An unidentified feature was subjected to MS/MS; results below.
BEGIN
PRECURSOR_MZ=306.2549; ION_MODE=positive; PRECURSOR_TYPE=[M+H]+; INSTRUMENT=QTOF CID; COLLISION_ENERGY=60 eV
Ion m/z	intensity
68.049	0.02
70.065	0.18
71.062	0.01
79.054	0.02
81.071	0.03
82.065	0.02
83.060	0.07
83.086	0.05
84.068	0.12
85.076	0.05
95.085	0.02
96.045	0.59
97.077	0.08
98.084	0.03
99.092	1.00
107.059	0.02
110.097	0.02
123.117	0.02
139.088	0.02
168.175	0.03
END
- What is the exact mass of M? 305.2467
- Best-matching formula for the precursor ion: C18H32N3O+
- Which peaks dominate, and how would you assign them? 99.092 C5H11N2+; 97.077 C5H9N2+; 96.045 C5H6NO+; 84.068 C4H8N2+; 70.065 C4H8N+
- What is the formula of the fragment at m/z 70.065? C4H8N+
- Loss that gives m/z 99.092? C13H21NO
- Proposed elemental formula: C18H31N3O
- Sum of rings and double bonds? 5
- Substructure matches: tertiary amine; piperazine
- Write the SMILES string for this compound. Cc1cc(CN2CCN(CC3CCC(C)(C)CC3)CC2)on1
